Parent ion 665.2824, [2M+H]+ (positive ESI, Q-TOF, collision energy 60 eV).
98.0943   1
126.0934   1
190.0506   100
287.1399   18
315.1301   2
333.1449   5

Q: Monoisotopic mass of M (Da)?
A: 332.1372
Q: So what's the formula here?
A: C17H20N2O5
Q: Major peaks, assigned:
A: 333.1449 C17H21N2O5+; 287.1399 C16H19N2O3+; 190.0506 C10H8NO3+
Q: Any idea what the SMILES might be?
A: CC1Oc2c(cccc2C(=O)N2CCCC(C)(C(=O)O)C2)NC1=O
